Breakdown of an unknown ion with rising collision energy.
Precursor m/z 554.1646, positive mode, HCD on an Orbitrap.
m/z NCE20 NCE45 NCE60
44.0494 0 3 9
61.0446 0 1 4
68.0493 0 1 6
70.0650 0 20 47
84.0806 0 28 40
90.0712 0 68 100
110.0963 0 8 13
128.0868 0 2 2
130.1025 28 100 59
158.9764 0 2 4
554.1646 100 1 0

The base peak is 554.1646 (C31H31Cl2FNO3+) when the collision energy is low and 90.0712 (C4H9FN+) when it is high.
ADDUCT	[M+H]+
FRAGMENTS	130.1025 C7H13FN+, 110.0963 C7H12N+, 90.0712 C4H9FN+, 84.0806 C5H10N+, 70.0650 C4H8N+
FORMULA	C31H30Cl2FNO3
CLASS	Diarylheptanoids / Linear diarylheptanoids
SMILES	O=C(O)c1ccc2c(c1)CCCC(c1ccc(Cl)cc1Cl)=C2c1ccc(OC2CCN(CCCF)C2)cc1
NAME	Amcenestrant
